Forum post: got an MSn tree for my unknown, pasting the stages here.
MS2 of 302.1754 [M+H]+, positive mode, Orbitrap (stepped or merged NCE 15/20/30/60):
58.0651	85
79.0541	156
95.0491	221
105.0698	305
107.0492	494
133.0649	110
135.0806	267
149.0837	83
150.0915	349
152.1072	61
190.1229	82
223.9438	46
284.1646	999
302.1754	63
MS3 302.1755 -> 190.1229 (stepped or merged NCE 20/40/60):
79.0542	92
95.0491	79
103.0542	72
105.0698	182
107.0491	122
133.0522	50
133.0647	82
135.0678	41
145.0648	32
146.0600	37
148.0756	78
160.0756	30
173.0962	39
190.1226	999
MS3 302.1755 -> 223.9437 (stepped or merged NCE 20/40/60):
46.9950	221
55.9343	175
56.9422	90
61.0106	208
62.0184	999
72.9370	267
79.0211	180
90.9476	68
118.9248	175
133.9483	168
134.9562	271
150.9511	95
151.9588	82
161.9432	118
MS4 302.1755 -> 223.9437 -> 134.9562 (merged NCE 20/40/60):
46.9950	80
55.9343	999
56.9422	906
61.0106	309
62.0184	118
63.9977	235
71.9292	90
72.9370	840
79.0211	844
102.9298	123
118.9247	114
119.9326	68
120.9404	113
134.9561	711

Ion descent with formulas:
C18H24NO3+ -(C6H8O2)-> C12H16NO+
Formula: C18H23NO3
Class: Benzene and substituted derivatives / Phenylpropanes
Smiles: CC(COc1ccccc1)NC(C)C(O)c1ccc(O)cc1
Name: isoxsuprine
